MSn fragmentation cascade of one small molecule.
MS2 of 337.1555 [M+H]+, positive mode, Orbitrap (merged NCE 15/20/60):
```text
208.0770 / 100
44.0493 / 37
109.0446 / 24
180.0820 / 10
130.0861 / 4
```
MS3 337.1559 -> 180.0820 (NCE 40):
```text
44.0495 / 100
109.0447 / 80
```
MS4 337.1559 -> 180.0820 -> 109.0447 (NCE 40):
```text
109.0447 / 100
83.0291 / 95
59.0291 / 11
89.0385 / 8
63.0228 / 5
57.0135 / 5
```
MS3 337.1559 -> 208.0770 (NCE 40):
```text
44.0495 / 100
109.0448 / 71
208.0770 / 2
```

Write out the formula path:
C17H22FN2O4+ -(C7H11NO3)-> C10H11FNO+ -(C3H5NO)-> C7H6F+
C17H22FN2O4+ -(C6H11NO2)-> C11H11FNO2+
1. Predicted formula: C17H21FN2O4
2. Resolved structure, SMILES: CN(CC(=O)N1CCCC(C(=O)O)C1)C(=O)Cc1ccccc1F
